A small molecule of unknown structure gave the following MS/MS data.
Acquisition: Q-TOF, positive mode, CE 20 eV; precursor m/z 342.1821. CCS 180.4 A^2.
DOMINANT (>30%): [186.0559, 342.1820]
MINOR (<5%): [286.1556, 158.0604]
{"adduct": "[M+H]+", "formula": "C19H23N3O3", "smiles": "CCC(=O)NC1CCCN(C(=O)c2ccc(-c3ccco3)nc2C)C1"}
